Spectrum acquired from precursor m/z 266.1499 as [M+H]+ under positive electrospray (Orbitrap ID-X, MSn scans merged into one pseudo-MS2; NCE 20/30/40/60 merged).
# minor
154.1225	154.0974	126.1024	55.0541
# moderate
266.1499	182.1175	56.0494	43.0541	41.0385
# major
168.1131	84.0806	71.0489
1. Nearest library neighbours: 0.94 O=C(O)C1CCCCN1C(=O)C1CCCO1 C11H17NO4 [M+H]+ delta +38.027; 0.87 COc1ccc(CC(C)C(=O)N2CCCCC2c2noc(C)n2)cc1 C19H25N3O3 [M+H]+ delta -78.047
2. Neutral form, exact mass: 265.1426
3. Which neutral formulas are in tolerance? C13H19N3O3 (-0.1 ppm), C11H21F2N3S (+0.7 ppm), C7H20N7O2P (+3.8 ppm), C10H20FN3O4 (-4.4 ppm); 5 CHNOPSFCl formulas within 5 ppm
4. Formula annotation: C13H19N3O3
5. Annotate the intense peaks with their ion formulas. 182.1175 C10H16NO2+, 168.1131 C8H14N3O+, 84.0806 C5H10N+, 71.0489 C4H7O+, 56.0494 C3H6N+, 43.0541 C3H7+, 41.0385 C3H5+
6. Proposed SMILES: Cc1nc(C2CCCCN2C(=O)C2CCCO2)no1
